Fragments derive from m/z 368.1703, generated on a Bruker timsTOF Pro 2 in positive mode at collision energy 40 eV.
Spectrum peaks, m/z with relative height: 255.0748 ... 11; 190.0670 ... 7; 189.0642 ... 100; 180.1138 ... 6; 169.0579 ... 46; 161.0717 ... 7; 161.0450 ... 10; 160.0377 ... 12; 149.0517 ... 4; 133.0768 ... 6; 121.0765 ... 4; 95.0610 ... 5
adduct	[M+H]+
formula	C17H20F3N5O
smiles	C(NCC1CC(=O)N(C)C1c1cnn(C)c1)c1ncccc1C(F)(F)F
